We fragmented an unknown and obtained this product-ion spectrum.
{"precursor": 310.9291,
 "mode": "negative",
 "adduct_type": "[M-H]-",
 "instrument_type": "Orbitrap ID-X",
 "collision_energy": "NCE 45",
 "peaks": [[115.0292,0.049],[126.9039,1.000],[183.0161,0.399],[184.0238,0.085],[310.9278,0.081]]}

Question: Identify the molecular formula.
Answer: C8H4F3IN2
Question: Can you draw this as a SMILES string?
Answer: FC(F)(F)c1ccc2c(I)[nH]nc2c1
